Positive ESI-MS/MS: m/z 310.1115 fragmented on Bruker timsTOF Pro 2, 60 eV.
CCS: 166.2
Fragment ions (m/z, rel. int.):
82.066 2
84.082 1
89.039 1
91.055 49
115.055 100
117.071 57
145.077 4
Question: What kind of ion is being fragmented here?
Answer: [M+H]+
Question: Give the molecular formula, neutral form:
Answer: C15H19NO4S
Question: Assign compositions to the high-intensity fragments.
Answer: 117.071 C9H9+, 115.055 C9H7+, 91.055 C7H7+
Question: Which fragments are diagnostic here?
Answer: 91.055 = benzyl/tropylium
Question: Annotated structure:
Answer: O=C(O)C1CCCN(S(=O)(=O)c2ccc3c(c2)CCC3)C1
